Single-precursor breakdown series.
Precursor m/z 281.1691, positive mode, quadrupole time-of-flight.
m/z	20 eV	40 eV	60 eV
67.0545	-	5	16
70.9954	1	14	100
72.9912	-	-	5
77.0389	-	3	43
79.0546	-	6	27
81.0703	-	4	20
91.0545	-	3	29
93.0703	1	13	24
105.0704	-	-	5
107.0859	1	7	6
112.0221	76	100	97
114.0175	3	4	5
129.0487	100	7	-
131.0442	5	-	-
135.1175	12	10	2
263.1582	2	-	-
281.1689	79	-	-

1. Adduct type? [M+H]+
2. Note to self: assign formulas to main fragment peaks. 135.1175 C10H15+, 129.0487 C5H9N2S+, 112.0221 C5H6NS+, 93.0703 C7H9+, 91.0545 C7H7+, 81.0703 C6H9+, 79.0546 C6H7+, 77.0389 C6H5+
3. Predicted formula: C15H24N2OS
4. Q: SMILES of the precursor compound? Cc1nc(CNC(=O)CCCC2CCCCC2)cs1
